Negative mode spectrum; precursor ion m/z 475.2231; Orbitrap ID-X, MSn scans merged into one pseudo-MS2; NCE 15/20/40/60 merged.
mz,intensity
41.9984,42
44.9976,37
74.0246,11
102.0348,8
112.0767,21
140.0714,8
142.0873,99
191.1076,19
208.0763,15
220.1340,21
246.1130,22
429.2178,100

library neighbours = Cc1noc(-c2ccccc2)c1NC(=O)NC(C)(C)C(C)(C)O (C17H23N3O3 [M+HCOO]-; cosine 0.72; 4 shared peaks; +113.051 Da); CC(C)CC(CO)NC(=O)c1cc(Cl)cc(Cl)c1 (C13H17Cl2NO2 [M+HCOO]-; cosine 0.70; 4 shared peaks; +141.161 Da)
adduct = [M+HCOO]-
formula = C27H30N2O3
precursor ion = C28H31N2O5-
neutral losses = CH2O2 (formic acid from the adduct) to 429.2178
smiles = C(O)(CNC(=O)NC(c1ccccc1)c1ccccc1)(c1ccccc1)C1CCOCC1
